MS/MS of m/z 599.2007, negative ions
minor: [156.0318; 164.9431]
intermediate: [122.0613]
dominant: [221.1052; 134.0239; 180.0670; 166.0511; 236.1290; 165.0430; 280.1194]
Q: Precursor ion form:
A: [2M-H]-
Q: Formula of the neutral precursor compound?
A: C15H16N4OS
Q: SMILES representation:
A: Cc1cnc(C(C)(C)NC(=O)c2cccc3cn[nH]c23)s1
Q: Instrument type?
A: Bruker timsTOF Pro 2
Q: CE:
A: 60 eV
Q: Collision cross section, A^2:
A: 249.2
